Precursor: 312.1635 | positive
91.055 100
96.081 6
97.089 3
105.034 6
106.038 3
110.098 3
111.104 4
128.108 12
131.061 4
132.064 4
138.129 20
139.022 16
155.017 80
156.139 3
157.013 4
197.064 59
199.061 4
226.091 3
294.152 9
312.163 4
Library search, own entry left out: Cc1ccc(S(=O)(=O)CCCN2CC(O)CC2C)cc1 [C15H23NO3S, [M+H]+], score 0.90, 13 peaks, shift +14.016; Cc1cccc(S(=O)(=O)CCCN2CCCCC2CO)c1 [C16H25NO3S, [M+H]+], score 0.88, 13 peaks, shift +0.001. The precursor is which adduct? [M+H]+. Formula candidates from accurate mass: C9H25N7OS2 (+0.1 ppm), C16H25NO3S (+2.3 ppm), C17H18FN5 (+5.1 ppm); 23 CHNOPSFCl formulas within 10 ppm. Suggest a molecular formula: C16H25NO3S. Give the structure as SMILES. Cc1ccc(S(=O)(=O)CCCN2CCC(C)C(O)C2)cc1. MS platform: Bruker timsTOF Pro 2. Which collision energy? 40 eV. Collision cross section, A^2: 172.5.
